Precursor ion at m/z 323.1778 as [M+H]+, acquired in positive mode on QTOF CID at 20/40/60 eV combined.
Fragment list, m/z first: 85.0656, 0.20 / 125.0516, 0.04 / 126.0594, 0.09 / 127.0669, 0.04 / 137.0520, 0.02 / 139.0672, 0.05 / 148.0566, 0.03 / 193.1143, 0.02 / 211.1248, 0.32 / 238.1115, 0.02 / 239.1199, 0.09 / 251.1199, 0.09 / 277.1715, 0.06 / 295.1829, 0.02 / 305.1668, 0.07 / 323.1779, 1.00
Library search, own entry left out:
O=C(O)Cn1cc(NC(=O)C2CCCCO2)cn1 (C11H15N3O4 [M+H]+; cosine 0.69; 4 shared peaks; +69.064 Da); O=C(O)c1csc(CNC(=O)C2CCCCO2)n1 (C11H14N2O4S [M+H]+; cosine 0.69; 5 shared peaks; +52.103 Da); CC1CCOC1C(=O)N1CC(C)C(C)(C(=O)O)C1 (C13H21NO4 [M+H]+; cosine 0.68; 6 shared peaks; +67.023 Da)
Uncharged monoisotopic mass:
322.1693
So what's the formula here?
C17H23FN2O3
What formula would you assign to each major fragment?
305.1668 C17H22FN2O2+, 277.1715 C16H22FN2O+, 251.1199 C13H16FN2O2+, 239.1199 C12H16FN2O2+, 211.1248 C11H16FN2O+, 139.0672 C7H8FN2+, 126.0594 C6H7FN2+, 85.0656 C5H9O+
What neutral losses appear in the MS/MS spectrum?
H2O (water) to 305.1668
Give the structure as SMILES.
c1(NCC2CCCO2)ccc(NC(=O)C2CCCCO2)cc1F
